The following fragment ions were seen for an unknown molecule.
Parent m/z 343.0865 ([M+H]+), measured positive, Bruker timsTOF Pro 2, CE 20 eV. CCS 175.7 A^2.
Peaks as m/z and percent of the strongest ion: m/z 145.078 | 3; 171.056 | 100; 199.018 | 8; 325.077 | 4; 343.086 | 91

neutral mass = 342.0787
precursor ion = C16H15N4O3S+
fragments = 325.077 C16H13N4O2S+, 171.056 C10H7N2O+
neutral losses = H2O (water) to 325.077
formula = C16H14N4O3S
rdbe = 12
groups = ester, amide, methoxy, benzene ring, pyrazole, thiazole
smiles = c1(C(=O)Nc2nc(C)c(C(=O)OC)s2)ccnn1-c1ccccc1
